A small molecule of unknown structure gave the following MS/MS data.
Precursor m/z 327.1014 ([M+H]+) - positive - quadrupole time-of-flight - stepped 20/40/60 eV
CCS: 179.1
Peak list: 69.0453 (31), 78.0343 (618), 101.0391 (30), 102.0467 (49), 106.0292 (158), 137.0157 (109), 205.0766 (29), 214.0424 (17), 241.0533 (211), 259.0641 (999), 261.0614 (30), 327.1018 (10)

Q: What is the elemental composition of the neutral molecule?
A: C17H15ClN4O
Q: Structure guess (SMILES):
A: O=C(NCC(c1ccc(Cl)cc1)n1ccnc1)c1ccccn1
